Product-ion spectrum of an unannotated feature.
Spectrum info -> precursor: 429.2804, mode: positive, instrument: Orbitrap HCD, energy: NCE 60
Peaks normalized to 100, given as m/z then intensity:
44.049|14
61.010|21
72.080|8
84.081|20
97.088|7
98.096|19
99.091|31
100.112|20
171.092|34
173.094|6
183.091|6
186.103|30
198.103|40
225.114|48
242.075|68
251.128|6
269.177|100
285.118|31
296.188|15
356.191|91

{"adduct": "[M+H]+", "neutral_losses": "C4H11N (diethylamine) to 356.191", "formula": "C23H36N6S", "smiles": "CCN(CC)CCNC(=S)Nc1ccc2nc(N3CCN(CC)CC3)cc(C)c2c1", "name": "D-I03"}
